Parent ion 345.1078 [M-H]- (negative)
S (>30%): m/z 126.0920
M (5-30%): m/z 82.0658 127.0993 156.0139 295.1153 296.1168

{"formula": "C15H20F2N2O3S", "precursor_ion": "C15H19F2N2O3S-", "smiles": "O=C(CCNc1ccccc1S(=O)(=O)C(F)F)NC1CCCC1", "instrument": "Bruker timsTOF Pro 2", "collision_energy": "40 eV", "ccs": "173.0"}
